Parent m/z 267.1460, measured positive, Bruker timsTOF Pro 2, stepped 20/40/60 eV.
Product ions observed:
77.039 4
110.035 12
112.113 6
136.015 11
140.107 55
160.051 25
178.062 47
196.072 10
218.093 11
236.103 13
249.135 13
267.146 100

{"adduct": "[M+H]+", "formula": "C12H18N4O3", "fragments": "178.062 C8H8N3O2+, 160.051 C8H6N3O+, 140.107 C8H14NO+", "rdbe": "6", "groups": "carboxylic acid, amide, tertiary amine, pyrrolidine, pyrazole", "smiles": "CCC1C(C(=O)Nc2cc(C(=O)O)[nH]n2)CCN1C"}
